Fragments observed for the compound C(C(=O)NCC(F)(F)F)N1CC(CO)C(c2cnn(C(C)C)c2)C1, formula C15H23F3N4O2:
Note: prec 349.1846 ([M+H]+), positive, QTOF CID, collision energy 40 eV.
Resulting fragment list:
81.0449:24 107.0606:27 112.0370:64 121.0764:70 123.0918:50 133.0765:34 139.0866:64 166.1346:24 169.0589:61 180.1143:22 181.1343:56 222.1604:100
Ion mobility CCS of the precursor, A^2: 186.8
